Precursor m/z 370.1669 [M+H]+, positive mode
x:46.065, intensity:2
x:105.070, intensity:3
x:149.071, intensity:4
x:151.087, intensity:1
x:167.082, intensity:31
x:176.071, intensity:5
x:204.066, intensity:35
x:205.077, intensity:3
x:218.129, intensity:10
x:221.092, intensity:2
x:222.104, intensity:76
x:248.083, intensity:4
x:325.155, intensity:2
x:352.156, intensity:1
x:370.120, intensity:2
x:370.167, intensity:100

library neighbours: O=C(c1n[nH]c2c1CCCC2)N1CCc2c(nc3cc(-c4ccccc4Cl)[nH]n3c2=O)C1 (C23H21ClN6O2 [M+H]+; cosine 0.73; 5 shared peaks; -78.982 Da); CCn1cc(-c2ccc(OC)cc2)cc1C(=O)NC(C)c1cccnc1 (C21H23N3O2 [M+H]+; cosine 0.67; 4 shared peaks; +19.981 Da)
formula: C19H20FN5O2
smiles: O=C(c1n[nH]c2c1CCCC2)N1CCC(Nc2nc3c(F)cccc3o2)C1
instrument: Orbitrap ID-X
collision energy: 20% (normalized)
